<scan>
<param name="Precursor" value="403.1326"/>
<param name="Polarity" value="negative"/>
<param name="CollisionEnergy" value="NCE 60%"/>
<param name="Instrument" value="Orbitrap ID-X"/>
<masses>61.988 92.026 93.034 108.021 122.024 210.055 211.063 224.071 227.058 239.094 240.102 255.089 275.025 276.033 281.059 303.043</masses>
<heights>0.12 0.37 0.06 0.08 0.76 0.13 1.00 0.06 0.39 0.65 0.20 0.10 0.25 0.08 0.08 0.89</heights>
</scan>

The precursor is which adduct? [M-H]-
Candidate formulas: C14H22F5N4O2P (-0.4 ppm), C20H24N2O5S (-1.8 ppm), C22H25ClO5 (+2.0 ppm), C13H24N8O3S2 (-3.5 ppm), C13H30ClN4O4PS (-3.7 ppm); 81 CHNOPSFCl formulas within 5 ppm
Determine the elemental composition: C20H24N2O5S
Ion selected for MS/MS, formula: C20H23N2O5S-
Identify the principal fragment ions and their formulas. 303.043 C14H11N2O4S-; 281.059 C12H13N2O4S-; 276.033 C13H10NO4S-; 240.102 C15H14NO2-; 224.071 C14H10NO2-; 210.055 C13H8NO2-; 93.034 C6H5O-; 92.026 C6H4O-
Which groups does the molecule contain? amide; sulfonamide; benzene ring
SMILES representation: CCOc1cccc(C(=O)Nc2ccc(S(=O)(=O)NCC3CCCO3)cc2)c1
What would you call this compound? 3-ethoxy-N-(4-{[(tetrahydro-2-furanylmethyl)amino]sulfonyl}phenyl)benzamide
